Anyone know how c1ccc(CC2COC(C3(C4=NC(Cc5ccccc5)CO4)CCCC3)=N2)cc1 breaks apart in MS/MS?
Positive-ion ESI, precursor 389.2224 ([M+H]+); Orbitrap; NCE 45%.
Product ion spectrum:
```text
[91.054, 643] <C7H7+>
[94.065, 31] <C6H8N+>
[96.080, 50] <C6H10N+>
[105.069, 117] <C8H9+>
[111.091, 34] <C6H11N2+>
[117.069, 999] <C9H9+>
[139.086, 51] <C7H11N2O+>
[228.138, 25] <C15H18NO+>
[255.149, 330] <C16H19N2O+>
[389.223, 58] <C25H29N2O2+>
```
